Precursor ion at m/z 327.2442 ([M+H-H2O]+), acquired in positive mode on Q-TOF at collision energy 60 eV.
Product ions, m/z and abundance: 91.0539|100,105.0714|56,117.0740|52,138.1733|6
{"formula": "C21H32N2O2", "smiles": "CCC1(O)CCC(NC(=O)N2CCc3ccccc3C(C)(C)C2)CC1"}
